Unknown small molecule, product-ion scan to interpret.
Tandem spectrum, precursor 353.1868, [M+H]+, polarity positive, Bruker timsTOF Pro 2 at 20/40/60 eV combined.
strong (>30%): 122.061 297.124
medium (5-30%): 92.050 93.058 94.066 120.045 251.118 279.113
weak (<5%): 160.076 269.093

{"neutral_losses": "C4H8 (butene) to 297.124", "formula": "C21H24N2O3", "groups": "ester, amide, benzene ring, pyridine", "smiles": "Cc1ccc(C(=O)N2CCCc3cc(C(=O)OC(C)(C)C)ccc32)cn1"}
